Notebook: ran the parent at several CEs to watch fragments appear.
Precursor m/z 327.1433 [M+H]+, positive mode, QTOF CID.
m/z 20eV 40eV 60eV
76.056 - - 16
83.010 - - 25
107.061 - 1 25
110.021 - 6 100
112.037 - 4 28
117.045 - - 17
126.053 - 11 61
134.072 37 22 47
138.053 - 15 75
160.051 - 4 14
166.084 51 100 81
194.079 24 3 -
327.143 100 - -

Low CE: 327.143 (C15H18F3N4O+) most intense. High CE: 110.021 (C3H3F3N+) most intense.
- What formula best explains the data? C15H17F3N4O
- Propose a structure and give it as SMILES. [nH]1cc2ccc(NC(=O)C3CCCN(CC(F)(F)F)C3)cc2n1
- Name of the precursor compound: N-(2H-indazol-6-yl)-1-(2,2,2-trifluoroethyl)piperidine-3-carboxamide
